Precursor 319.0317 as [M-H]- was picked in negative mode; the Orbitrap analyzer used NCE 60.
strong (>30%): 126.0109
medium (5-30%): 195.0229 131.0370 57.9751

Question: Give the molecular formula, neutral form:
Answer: C15H13ClN2O2S
Question: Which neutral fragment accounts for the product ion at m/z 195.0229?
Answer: C7H5Cl
Question: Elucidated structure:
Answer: Clc1ccc(NC(=S)NCc2ccc3c(c2)OCO3)cc1
Question: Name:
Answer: 1-(1,3-benzodioxol-5-ylmethyl)-3-(4-chlorophenyl)thiourea
